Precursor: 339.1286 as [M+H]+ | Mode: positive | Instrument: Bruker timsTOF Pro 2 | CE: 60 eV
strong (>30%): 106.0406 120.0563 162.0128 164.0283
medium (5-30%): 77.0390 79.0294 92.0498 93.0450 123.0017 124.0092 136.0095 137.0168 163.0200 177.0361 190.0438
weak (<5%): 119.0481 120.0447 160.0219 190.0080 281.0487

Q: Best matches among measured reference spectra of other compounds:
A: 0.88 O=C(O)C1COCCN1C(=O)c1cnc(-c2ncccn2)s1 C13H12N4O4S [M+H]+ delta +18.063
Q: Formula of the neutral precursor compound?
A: C18H18N4OS
Q: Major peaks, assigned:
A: 164.0283 C7H6N3S+, 162.0128 C7H4N3S+, 77.0390 C6H5+
Q: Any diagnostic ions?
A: 77.0390 = phenyl
Q: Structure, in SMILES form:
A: CCCCN(C(=O)c1cnc(-c2ncccn2)s1)c1ccccc1
